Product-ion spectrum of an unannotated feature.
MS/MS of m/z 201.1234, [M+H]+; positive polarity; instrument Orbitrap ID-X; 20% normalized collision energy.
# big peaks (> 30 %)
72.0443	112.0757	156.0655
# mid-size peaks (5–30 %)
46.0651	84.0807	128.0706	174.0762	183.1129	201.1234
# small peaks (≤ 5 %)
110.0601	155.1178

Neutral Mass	200.1161
Precursor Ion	C9H17N2O3+
Fragments	183.1129 C9H15N2O2+; 156.0655 C7H10NO3+; 128.0706 C6H10NO2+; 112.0757 C6H10NO+; 72.0443 C3H6NO+
Neutral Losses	H2O (water) to 183.1129; C2H7N (dimethylamine or ethylamine) to 156.0655
Diagnostic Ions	84.0807 = tetrahydropyridinium (piperidine type)
Formula	C9H16N2O3
Rdbe	3
Groups	carboxylic acid; urea; piperidine
Smiles	CN(C)C(=O)N1CCC(C(=O)O)CC1
